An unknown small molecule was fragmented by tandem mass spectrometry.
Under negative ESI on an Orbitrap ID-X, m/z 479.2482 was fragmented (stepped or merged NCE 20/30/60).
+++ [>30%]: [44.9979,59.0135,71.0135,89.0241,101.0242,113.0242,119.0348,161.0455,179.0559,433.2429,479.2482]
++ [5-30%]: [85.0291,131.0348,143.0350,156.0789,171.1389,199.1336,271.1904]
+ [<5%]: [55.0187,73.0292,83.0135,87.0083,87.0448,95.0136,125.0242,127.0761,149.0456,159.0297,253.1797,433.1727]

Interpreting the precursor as [M+HCOO]- gives M = 479.2482 - 44.9982, i.e. 434.2500 Da.
The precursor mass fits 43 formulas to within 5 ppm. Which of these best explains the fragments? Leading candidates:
C22H39FO5S -0.5 ppm, 100%
C18H30N10O3 -0.5 ppm, 100%
C20H33F3N4O3 -1.1 ppm, 100%
C21H38O9 -3.7 ppm, 100%
Parsimony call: C21H38O9 (-3.7 ppm, RDBE 3) beats C18H30N10O3, which covers the fragments equally but needs more heteroatom kinds.
Proposed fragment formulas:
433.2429 C21H37O9-, loss of formic acid from the adduct (CH2O2)
119.0348 C4H7O4-, loss of C18H32O7
101.0242 C4H5O3-, loss of C18H34O8
89.0241 C3H5O3-, loss of C19H34O8
71.0135 C3H3O2-, loss of C19H36O9
59.0135 C2H3O2-, loss of C20H36O9; acetate or sugar cross-ring ion
44.9979 CHO2-, loss of C21H38O9
Fragment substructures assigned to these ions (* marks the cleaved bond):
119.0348 *OC(CO)C(O)C(*)O
With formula C21H38O9, the structure that explains the spectrum is CC(C)CCC1(O)C(=O)C(C)(C)C(OC2OC(CO)C(O)C(O)C2O)C(C)(C)C1O.
